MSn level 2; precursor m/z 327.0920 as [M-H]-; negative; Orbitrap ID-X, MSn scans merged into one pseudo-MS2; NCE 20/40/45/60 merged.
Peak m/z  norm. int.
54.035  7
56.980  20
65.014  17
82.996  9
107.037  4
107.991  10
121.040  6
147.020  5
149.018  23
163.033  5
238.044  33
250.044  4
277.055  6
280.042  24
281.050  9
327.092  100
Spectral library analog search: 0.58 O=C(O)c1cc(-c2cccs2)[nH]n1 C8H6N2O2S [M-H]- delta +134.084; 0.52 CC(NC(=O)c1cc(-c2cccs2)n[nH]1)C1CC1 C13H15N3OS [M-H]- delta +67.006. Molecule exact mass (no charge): 328.0994. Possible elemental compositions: C8H17F5N4O2S (+0.1 ppm), C16H16N4O2S (-0.4 ppm), C10H22Cl2N6S (-3.3 ppm), C9H19ClFN6O2P (+4.0 ppm); 35 CHNOPSFCl formulas within 5 ppm. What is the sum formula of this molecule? C16H16N4O2S. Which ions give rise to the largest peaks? 281.050 C14H9N4OS-; 149.018 C7H5N2S-; 65.014 C3HN2-. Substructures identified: amide, methoxy, pyridine, thiophene, pyrazole. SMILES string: COc1ncccc1CN(C)C(=O)c1cc(-c2cccs2)[nH]n1. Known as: N-[(2-METHOXYPYRIDIN-3-YL)METHYL]-N-METHYL-3-(THIOPHEN-2-YL)-1H-PYRAZOLE-5-CARBOXAMIDE.
